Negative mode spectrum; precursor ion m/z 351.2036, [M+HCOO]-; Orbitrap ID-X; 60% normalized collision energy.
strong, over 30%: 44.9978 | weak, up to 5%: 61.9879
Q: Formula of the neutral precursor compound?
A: C16H26N4O2
Q: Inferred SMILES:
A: CC1CCCC(C(=O)N2CCCC(O)(Cn3ccnn3)C2)C1
